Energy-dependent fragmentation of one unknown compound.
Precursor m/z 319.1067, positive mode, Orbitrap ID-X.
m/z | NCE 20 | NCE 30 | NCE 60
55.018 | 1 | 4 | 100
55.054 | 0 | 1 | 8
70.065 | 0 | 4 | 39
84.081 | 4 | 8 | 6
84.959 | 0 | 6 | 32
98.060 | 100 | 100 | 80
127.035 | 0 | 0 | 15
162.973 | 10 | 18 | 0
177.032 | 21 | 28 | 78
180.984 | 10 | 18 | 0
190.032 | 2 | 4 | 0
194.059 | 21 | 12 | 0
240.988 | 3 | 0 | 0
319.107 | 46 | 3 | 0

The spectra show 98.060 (C5H8NO+) as the strongest signal at low energy, with 55.018 (C3H3O+) taking its place at high energy.
Adduct	[M+H]+
Formula	C14H14F4N2O2
Smiles	O=C1CCCC(C(=O)NCc2ccc(F)cc2C(F)(F)F)N1
